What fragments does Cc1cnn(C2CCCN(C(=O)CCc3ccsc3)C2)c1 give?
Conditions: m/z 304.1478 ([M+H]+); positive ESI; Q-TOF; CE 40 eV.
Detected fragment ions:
strong (>30%): 84.0809 [C5H10N+]
medium (5-30%): 97.0110 [C5H5S+] 111.0266 [C6H7S+]
CCS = 162.9
